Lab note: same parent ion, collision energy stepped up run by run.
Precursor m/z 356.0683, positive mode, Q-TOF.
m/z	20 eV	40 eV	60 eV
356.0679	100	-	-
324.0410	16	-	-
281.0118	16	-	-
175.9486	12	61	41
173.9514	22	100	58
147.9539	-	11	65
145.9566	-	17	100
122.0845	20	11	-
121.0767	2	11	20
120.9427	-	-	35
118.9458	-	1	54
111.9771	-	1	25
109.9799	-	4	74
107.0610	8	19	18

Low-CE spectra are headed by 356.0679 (C14H16Cl2N5O2+); high-CE spectra are headed by 145.9566 (C5H2Cl2N+).
adduct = [M+H]+
fragments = 324.0410 C13H12Cl2N5O+; 173.9514 C6H2Cl2NO+; 145.9566 C5H2Cl2N+; 122.0845 C7H10N2+; 121.0767 C7H9N2+; 109.9799 C5HClN+; 107.0610 C6H7N2+
formula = C14H15Cl2N5O2
smiles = Clc1cncc(Cl)c1C(=O)N1CC(OC)C(c2cn(C)nn2)C1
